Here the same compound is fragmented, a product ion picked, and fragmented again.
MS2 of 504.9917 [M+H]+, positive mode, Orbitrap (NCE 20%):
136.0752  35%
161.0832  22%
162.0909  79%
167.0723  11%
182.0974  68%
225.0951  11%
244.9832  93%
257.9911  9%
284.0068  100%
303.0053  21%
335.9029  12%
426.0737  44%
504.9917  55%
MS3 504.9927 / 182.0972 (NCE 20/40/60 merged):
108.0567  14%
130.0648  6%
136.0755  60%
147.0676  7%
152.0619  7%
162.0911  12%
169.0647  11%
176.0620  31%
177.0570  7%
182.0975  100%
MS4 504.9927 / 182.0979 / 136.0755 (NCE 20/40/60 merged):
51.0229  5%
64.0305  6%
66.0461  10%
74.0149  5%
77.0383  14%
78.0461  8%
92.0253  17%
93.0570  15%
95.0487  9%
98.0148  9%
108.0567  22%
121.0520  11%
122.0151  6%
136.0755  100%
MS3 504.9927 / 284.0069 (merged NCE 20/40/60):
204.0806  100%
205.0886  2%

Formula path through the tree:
C22H20Br2FN2O+, minus C12H7Br2N gives C10H13FNO+, minus C2H3F gives C8H10NO+
C22H20Br2FN2O+, minus C7H9BrFNO gives C15H11BrN+
{"formula": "C22H19Br2FN2O", "smiles": "COc1cccc(NCC(F)Cn2c3ccc(Br)cc3c3cc(Br)ccc32)c1", "name": "P7C3-A20"}
